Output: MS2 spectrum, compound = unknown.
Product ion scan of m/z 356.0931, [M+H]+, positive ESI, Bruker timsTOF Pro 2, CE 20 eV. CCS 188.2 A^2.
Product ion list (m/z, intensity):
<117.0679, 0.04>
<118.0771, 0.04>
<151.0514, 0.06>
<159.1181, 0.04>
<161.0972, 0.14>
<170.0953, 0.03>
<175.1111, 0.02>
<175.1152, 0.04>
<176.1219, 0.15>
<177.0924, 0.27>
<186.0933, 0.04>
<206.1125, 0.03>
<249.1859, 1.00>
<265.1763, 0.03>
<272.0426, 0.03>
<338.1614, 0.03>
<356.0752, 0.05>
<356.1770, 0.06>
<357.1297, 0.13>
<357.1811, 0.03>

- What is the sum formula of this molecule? C17H16F3NO2S
- Output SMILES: O=S(=O)(NCC1Cc2ccccc21)c1ccc(CC(F)(F)F)cc1
